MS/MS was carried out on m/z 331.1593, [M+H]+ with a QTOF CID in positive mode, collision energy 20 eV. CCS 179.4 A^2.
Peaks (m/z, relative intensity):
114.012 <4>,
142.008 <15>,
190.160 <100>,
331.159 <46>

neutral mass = 330.1514
formula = C17H22N4OS
smiles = Cc1ccc(CC2CCCN(C(=O)CSc3nnc[nH]3)C2)cc1
name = 1-{3-[(4-methylphenyl)methyl]piperidin-1-yl}-2-(4H-1,2,4-triazol-3-ylsulfanyl)ethan-1-one
